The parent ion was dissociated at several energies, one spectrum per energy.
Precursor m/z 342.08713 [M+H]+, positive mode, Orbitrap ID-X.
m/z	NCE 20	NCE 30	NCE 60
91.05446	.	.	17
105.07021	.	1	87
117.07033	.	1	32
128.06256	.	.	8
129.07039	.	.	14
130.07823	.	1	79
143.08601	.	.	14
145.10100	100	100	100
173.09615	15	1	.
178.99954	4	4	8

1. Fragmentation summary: 173.09615 C12H13O+; 145.10100 C11H13+; 143.08601 C11H11+; 129.07039 C10H9+; 117.07033 C9H9+; 105.07021 C8H9+; 91.05446 C7H7+
2. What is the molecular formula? C15H14F3N3OS
3. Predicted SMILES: C1CC1(C(=O)Nc1nnc(C(F)(F)F)s1)c1cc(C)cc(C)c1
